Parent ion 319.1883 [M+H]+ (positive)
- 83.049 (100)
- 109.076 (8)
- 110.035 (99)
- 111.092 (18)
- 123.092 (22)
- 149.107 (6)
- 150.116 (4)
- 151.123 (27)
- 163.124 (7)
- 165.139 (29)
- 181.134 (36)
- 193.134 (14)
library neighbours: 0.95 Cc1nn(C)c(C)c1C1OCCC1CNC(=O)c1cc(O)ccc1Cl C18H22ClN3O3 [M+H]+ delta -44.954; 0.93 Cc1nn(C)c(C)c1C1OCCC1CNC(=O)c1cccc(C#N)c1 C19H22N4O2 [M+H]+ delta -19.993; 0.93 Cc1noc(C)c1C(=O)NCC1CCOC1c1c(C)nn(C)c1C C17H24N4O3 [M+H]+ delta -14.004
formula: C15H22N6O2
precursor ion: C15H23N6O2+
name: 2-methyl-N-{[(2S,3R)-2-(1,3,5-trimethyl-1H-pyrazol-4-yl)oxolan-3-yl]methyl}-2H-1,2,3-triazole-4-carboxamide
smiles: Cc1nn(C)c(C)c1C1OCCC1CNC(=O)c1cnn(C)n1
instrument: Bruker timsTOF Pro 2
collision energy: 40 eV
ccs: 173.4
